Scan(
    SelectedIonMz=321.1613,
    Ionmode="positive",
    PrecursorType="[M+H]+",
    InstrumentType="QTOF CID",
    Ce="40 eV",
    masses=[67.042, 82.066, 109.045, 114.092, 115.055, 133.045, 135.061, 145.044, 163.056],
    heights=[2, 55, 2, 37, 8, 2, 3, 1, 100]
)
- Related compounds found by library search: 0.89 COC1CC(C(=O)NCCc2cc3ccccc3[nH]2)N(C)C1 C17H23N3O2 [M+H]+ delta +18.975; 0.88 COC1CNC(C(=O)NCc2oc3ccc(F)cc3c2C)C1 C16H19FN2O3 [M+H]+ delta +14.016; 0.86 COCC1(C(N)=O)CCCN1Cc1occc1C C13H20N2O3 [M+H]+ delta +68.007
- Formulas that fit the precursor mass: C17H21FN2O3 (+1.3 ppm), C13H25F4O2P (+3.7 ppm), C15H26FO4P (-3.9 ppm), C13H17FN8O (+9.6 ppm); 33 CHNOPSFCl formulas within 10 ppm
- Formula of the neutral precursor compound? C17H21FN2O3
- Assign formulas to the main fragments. 163.056 C10H8FO+, 114.092 C6H12NO+, 82.066 C5H8N+
- Can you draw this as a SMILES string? COC1CC(C(=O)NCc2oc3ccc(F)cc3c2C)N(C)C1
